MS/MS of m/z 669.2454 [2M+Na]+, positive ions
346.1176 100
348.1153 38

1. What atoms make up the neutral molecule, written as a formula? C17H22ClNO3
2. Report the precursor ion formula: C34H44Cl2N2NaO6+
3. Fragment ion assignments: 346.1176 C17H22ClNNaO3+
4. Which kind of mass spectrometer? Bruker timsTOF Pro 2
5. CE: 40 eV
6. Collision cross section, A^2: 281.1
